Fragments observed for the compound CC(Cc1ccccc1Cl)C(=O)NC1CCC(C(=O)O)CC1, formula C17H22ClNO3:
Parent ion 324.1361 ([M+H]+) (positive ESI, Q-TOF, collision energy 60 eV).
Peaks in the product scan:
mz  abundance
125.0155  100
81.0701  26
79.0547  7
89.0397  5
90.0463  3
77.0385  3
98.9987  3
